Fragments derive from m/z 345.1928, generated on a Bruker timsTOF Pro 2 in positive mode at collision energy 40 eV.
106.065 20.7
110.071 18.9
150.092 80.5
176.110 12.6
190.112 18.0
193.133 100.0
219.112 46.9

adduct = [M+H]+
candidate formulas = C18H24N4O3 (+2.0 ppm), C17H29ClN2O3 (-3.3 ppm), C16H21FN8 (-5.2 ppm); 43 CHNOPSFCl formulas within 10 ppm
formula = C18H24N4O3
fragments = 150.092 C9H12NO+, 110.071 C5H8N3+, 106.065 C7H8N+
smiles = COc1cccc(N2CCN(C(=O)NCc3c(C)noc3C)CC2)c1
name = N-[(3,5-dimethyl-1,2-oxazol-4-yl)methyl]-4-(3-methoxyphenyl)piperazine-1-carboxamide
